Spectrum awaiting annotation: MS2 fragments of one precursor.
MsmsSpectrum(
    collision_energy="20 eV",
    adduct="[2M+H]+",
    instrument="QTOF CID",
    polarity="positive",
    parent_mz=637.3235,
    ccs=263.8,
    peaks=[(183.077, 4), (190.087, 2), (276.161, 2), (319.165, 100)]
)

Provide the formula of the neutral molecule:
C17H22N2O4
What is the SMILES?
O=C1NC(C)=C(C(=O)OCC)C(c2ccc(OCCC)cc2)N1
